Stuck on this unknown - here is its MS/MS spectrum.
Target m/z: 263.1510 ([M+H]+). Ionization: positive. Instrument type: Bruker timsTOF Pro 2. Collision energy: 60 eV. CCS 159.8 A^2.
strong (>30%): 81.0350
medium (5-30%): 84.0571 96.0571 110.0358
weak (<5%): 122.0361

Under [M+H]+, neutral M equals 263.1510 - 1.0073 = 262.1437 Da.
Accurate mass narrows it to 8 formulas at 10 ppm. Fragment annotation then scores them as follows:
C10H19FN4O3 -1.5 ppm, 100%
C13H18N4O2 +2.9 ppm, 100%
C11H23N2O3P -3.5 ppm, 100%
C8H19ClN8 +6.1 ppm, 31%
Equal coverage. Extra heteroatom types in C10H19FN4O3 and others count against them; C13H18N4O2 stands (+2.9 ppm, RDBE 7).
Reading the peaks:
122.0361 C5H4N3O+, loss of C8H15NO
110.0358 C4H4N3O+, loss of C9H15NO
84.0571 C3H6N3+, loss of C10H13NO2
81.0350 C5H5O+, loss of C8H14N4O
Suggested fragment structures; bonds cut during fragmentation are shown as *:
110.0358 *C(=O)Nc1ccnn1*
84.0571 *Nc1ccnn1*
81.0350 *Cc1ccoc1
These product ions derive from CCC(C)n1nccc1NC(=O)NCc1ccoc1, molecular formula C13H18N4O2.
